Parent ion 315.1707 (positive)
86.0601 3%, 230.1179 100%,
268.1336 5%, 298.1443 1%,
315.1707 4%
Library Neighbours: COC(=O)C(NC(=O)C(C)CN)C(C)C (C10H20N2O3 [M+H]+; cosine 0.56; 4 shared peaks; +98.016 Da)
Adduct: [M+H]+
Neutral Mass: 314.1630
Formula: C18H22N2O3
Smiles: CCOc1ccc(Oc2ccc(NC(=O)C(C)CN)cc2)cc1
Instrument: Orbitrap ID-X
Collision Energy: 20% (normalized)
